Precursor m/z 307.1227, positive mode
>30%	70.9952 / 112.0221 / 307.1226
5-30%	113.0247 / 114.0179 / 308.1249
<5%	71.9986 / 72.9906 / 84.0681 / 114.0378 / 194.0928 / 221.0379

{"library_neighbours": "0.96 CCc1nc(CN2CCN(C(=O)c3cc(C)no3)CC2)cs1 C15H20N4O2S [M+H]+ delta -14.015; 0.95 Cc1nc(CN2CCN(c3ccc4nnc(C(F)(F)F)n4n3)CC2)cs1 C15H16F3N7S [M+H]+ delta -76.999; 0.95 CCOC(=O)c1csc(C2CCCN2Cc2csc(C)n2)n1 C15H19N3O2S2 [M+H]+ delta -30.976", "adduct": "[M+H]+", "formula": "C14H18N4O2S", "groups": "amide; tertiary amine; piperazine; thiazole", "name": "1-(3-methyl-1,2-oxazole-5-carbonyl)-4-[(2-methyl-1,3-thiazol-4-yl)methyl]piperazine", "smiles": "Cc1cc(C(=O)N2CCN(Cc3csc(C)n3)CC2)on1", "instrument": "Bruker timsTOF Pro 2", "collision_energy": "20/40/60 eV combined", "ccs": "175.6"}
